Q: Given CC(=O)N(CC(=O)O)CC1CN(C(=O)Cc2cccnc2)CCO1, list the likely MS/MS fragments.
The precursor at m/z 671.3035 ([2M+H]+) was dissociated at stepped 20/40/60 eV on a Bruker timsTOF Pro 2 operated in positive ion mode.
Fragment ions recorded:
336.155 100
294.144 14
248.138 9
175.106 13
